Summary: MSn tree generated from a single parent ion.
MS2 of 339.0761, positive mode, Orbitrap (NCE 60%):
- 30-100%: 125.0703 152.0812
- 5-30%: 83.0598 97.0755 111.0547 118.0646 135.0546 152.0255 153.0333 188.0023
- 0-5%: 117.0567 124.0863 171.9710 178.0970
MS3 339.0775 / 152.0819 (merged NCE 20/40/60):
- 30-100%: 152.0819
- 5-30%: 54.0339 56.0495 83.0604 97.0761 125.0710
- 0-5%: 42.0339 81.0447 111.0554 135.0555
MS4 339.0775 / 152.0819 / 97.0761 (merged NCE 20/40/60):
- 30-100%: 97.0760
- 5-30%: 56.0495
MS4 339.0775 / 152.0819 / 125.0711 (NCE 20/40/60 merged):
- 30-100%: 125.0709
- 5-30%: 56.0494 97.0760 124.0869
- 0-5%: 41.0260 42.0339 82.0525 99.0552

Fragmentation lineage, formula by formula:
C15H17Cl2N4O+, minus C8H7Cl2N gives C7H10N3O+, minus C2HNO gives C5H9N2+
C15H17Cl2N4O+, minus C8H7Cl2N gives C7H10N3O+, minus CHN gives C6H9N2O+
Q: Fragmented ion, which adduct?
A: [M+H]+
Q: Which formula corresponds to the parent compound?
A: C15H16Cl2N4O
Q: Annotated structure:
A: Cn1ccnc(N2CCN(c3cccc(Cl)c3Cl)CC2)c1=O
Q: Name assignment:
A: 3-[4-(2,3-dichlorophenyl)piperazin-1-yl]-1-methyl-1,2-dihydropyrazin-2-one
